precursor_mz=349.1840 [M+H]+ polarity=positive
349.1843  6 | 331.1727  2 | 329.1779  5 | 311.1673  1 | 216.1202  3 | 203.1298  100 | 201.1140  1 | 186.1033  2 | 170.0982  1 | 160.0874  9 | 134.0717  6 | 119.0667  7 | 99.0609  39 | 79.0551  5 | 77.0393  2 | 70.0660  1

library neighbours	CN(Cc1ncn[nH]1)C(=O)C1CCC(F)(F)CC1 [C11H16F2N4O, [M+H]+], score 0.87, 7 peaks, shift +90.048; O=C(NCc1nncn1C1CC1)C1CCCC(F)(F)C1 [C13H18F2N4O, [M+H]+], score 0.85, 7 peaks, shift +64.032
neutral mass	348.1762
formula	C18H22F2N4O
fragments	329.1779 C18H22FN4O+, 160.0874 C9H10N3+, 134.0717 C7H8N3+, 119.0667 C6H9F2+, 99.0609 C6H8F+
groups	amide; benzene ring; piperazine; imidazole
smiles	O=C(C1CCC(F)(F)CC1)N1CCN(c2nc3ccccc3[nH]2)CC1
name	2-[4-(4,4-difluorocyclohexanecarbonyl)piperazin-1-yl]-1H-1,3-benzodiazole
instrument	Bruker timsTOF Pro 2
collision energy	40 eV
ccs	186.3
